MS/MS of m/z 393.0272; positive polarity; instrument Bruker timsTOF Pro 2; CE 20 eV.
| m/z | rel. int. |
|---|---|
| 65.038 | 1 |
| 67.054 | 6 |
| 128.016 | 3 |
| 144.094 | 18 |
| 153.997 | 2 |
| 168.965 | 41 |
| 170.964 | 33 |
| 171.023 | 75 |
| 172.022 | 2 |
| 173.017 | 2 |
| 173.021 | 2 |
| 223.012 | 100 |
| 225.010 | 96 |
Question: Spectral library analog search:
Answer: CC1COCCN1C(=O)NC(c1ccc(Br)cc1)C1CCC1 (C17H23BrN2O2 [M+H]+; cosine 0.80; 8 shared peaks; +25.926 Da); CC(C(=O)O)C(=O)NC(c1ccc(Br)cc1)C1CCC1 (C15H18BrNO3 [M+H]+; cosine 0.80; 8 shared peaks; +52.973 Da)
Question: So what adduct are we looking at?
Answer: [M+H]+
Question: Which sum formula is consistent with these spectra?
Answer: C17H17BrN2O2S
Question: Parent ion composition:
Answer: C17H18BrN2O2S+
Question: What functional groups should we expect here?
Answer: amide, benzene ring, thiophene, aryl bromide
Question: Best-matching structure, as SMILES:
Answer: NC(=O)c1csc(C(=O)NC(c2ccc(Br)cc2)C2CCC2)c1
Question: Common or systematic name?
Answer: N2-[(4-bromophenyl)(cyclobutyl)methyl]thiophene-2,4-dicarboxamide
